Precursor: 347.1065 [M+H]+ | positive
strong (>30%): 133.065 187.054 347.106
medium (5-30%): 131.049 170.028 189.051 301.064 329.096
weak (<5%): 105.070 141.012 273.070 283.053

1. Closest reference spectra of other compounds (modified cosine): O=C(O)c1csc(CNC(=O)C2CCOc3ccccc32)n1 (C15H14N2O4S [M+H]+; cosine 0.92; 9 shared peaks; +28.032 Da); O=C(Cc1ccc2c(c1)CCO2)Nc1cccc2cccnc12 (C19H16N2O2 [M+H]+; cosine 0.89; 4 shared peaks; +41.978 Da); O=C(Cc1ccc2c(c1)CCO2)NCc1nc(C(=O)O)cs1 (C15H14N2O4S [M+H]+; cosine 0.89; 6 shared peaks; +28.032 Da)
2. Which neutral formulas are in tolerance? C13H21ClF2O6 (-0.7 ppm), C17H18N2O4S (+1.4 ppm), C15H23O5PS (-3.3 ppm), C11H20F2N2O6S (-5.2 ppm), C13H14N8O2S (+9.2 ppm); 94 CHNOPSFCl formulas within 10 ppm
3. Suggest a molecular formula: C17H18N2O4S
4. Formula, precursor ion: C17H19N2O4S+
5. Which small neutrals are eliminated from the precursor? H2O (water) to 329.096, C2H6O (ethanol) to 301.064
6. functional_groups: ester; amide; benzene ring; thiazole
7. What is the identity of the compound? ethyl 2-{[(3,4-dihydro-2H-1-benzopyran-4-yl)formamido]methyl}-1,3-thiazole-4-carboxylate
8. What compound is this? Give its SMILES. CCOC(=O)c1csc(CNC(=O)C2CCOc3ccccc32)n1
9. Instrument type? Bruker timsTOF Pro 2
10. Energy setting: 20 eV
11. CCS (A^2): 181.3
